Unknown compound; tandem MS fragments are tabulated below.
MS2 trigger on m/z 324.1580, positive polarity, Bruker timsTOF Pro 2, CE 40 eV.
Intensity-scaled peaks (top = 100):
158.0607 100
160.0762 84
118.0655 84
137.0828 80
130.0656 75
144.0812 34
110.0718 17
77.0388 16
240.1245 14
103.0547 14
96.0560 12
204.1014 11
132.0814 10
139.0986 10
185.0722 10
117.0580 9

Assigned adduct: [M+H]+. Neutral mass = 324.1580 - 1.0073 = 323.1507 Da.
33 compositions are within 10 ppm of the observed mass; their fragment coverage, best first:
C16H17N7O +3.9 ppm, 100%
C13H18FN7O2 +0.4 ppm, 98%
C14H22N5O2P -1.2 ppm, 98%
Consensus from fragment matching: C16H17N7O (+3.9 ppm error, RDBE 12).
Subformula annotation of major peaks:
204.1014 C8H10N7+, loss of C8H8O
139.0986 C6H11N4+, loss of C10H7N3O
137.0828 C6H9N4+, loss of C10H9N3O
110.0718 C5H8N3+, loss of C11H10N4O
96.0560 C4H6N3+, loss of C12H12N4O
77.0388 C6H5+, loss of C10H13N7O; phenyl
Everything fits c12nnc(C)n1CCN(C(=O)c1nnn(-c3ccccc3)c1C)C2, a C16H17N7O molecule.
